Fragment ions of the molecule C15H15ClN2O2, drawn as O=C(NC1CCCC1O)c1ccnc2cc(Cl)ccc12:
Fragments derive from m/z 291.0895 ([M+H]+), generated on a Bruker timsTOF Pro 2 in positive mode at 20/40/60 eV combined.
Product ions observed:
291.090; 1.00 (C15H16ClN2O2+) | 164.026; 0.34 (C9H7ClN+) | 163.019; 0.30 | 245.084; 0.19 (C14H14ClN2+) | 207.032; 0.18 (C10H8ClN2O+) | 128.050; 0.18 (C9H6N+) | 177.035; 0.13 | 180.024; 0.10
Ion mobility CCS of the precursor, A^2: 169.7
